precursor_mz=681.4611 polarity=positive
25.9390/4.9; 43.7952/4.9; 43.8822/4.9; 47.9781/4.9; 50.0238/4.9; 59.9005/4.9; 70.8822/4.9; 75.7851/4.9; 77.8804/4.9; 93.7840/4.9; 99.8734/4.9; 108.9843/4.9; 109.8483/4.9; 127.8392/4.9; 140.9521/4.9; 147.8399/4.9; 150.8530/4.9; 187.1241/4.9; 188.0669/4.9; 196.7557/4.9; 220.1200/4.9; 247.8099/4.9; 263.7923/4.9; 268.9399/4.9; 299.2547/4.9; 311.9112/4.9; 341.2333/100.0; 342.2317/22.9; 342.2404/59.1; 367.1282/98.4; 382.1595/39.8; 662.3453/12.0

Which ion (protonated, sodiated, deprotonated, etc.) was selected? [2M+H]+
Neutral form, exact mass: 340.2263
What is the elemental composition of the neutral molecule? C20H28N4O
Predicted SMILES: Cc1cccc(OC2CCCCC2NCc2nnc(C3CC3)n2C)c1
Instrument: Bruker timsTOF Pro 2
Which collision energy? stepped 20/40/60 eV
Collision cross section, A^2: 253.1
